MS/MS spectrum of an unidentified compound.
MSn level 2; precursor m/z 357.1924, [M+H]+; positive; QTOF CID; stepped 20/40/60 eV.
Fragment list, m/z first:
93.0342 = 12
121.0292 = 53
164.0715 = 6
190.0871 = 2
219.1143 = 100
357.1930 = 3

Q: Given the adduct [M+H]+, what is the neutral mass? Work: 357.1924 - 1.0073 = 356.1851 Da.
There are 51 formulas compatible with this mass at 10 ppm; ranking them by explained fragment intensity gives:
C19H24N4O3 +0.8 ppm, 100%
C12H24N10OS -1.1 ppm, 100%
C16H25FN4O4 -2.4 ppm, 100%
C14H25ClN8O +3.2 ppm, 100%
C13H25N8O2P +3.7 ppm, 100%
Rather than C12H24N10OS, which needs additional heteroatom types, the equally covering C19H24N4O3 is selected (+0.8 ppm, RDBE 10).
Which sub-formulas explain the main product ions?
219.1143 C12H15N2O2+, loss of C7H10N2O
164.0715 C9H10NO2+, loss of C10H15N3O
121.0292 C7H5O2+, loss of C12H20N4O
93.0342 C6H5O+, loss of C13H20N4O2
Fragment-to-structure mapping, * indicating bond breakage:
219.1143 *CN1CCN(C(=O)c2cccc(O)c2)CC1
121.0292 *C(=O)c1cccc(O)c1
93.0342 *c1cccc(O)c1
Correct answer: O=C(c1cccc(O)c1)N1CCN(Cc2nc(C3CCCC3)no2)CC1 with formula C19H24N4O3
